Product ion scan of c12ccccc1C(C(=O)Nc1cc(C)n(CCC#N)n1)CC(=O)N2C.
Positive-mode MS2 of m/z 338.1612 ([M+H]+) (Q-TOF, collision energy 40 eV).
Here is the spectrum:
# faint
117.058 [C8H7N+], 146.060 [C9H8NO+], 151.098 [C7H11N4+]
# moderate
98.072 [C4H8N3+], 239.129 [C14H15N4+], 292.156 [C17H18N5+]
# intense
132.081 [C9H10N+], 160.076 [C10H10NO+]
